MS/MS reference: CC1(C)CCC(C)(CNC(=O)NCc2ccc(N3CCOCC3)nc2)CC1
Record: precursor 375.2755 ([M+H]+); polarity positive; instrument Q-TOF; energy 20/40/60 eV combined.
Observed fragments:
above 30% of base peak at m/z 176.082 [C9H10N3O+] 177.101 [C10H13N2O+] 220.109 [C11H14N3O2+] 375.276 [C21H35N4O2+].
5-30% at m/z 133.077 [C8H9N2+] 134.084 [C8H10N2+] 165.103 [C9H13N2O+].
below 5% at m/z 106.066 [C7H8N+] 121.077 [C7H9N2+] 132.069 [C8H8N2+] 133.040 [C7H5N2O+] 194.129 [C10H16N3O+] 202.098 [C11H12N3O+].
CCS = 204.7
